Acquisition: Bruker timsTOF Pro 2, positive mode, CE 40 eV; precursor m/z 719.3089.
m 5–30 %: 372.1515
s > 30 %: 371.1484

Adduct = [2M+Na]+
Formula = C20H20N4O2
